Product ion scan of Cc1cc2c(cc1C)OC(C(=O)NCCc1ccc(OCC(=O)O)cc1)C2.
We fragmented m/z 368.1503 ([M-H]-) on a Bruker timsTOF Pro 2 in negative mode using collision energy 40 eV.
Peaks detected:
{"mz_values": [190.0872, 310.1446, 147.0812, 172.0771, 176.0737, 136.0745, 146.0740, 136.0789],
 "intensity_values": [999, 907, 487, 202, 44, 38, 31, 25]}
